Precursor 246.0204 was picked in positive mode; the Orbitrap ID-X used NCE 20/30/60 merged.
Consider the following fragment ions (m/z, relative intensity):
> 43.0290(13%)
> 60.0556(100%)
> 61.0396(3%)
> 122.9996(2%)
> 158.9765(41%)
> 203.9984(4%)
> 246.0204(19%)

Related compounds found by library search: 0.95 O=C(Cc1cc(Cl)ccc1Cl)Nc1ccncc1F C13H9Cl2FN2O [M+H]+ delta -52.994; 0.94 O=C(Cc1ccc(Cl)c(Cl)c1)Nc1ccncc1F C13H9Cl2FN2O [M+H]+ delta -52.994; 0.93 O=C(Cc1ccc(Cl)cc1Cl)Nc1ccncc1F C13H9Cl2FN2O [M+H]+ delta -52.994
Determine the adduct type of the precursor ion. [M+H]+
Composition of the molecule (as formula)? C9H9Cl2N3O
Label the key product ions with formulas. 158.9765 C7H5Cl2+; 60.0556 CH6N3+; 43.0290 CH3N2+
Which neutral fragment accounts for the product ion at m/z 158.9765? C2H5N3O
What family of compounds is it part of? Benzenoids > Benzene and substituted derivatives > Halobenzenes
Translate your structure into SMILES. C(N)(N)=NC(=O)Cc1c(Cl)cccc1Cl
Proper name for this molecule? guanfacine
